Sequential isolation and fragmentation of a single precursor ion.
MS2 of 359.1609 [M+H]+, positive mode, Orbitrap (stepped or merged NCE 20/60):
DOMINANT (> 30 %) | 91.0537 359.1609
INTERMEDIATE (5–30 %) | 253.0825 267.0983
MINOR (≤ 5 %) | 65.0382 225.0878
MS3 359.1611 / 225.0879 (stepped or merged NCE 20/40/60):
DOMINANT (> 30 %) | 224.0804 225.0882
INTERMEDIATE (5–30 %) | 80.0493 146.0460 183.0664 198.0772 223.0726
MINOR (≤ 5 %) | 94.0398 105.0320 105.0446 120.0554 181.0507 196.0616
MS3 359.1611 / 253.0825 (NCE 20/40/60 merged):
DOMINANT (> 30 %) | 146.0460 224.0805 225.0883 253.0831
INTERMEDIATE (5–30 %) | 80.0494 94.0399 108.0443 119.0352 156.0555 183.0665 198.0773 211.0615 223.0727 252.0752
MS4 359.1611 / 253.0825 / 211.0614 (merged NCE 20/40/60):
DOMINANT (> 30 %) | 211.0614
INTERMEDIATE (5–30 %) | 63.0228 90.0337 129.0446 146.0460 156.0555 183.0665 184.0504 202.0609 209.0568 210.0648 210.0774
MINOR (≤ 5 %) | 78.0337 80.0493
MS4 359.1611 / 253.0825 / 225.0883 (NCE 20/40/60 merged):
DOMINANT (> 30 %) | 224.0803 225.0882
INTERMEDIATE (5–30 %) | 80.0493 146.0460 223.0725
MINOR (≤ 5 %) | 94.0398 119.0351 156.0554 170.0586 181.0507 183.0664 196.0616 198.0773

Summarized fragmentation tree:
C20H19N6O+, minus C9H10O gives C11H9N6+
C20H19N6O+, minus C8H10 gives C12H9N6O+, minus CH2N2 gives C11H7N4O+
C20H19N6O+, minus C8H10 gives C12H9N6O+, minus CO gives C11H9N6+
- State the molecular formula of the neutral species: C20H18N6O
- Report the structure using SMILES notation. COc1ccc(Nc2nc(NCc3ccccc3)c3nccnc3n2)cc1
- Identified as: {2-[(4-methoxyphenyl)amino]pteridin-4-yl}benzylamine
